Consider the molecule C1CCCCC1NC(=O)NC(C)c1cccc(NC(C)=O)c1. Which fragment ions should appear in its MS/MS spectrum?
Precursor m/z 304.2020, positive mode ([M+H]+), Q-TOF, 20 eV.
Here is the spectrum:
strong (>30%): 100.113 162.092
medium (5-30%): 83.086 143.119 304.202
weak (<5%): 120.082 179.119 205.098
CCS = 173.6
